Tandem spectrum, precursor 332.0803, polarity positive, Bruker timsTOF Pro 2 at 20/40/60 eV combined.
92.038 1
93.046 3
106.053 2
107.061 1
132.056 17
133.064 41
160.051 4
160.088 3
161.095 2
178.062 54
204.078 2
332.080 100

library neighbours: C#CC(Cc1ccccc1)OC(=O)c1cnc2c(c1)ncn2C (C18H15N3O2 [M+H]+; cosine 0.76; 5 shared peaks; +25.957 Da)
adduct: [M+H]+
formula: C16H14ClN3O3
groups: ester, benzene ring, pyridine, imidazole, aryl chloride
smiles: Cn1cnc2cc(C(=O)OCCOc3ccc(Cl)cc3)cnc21
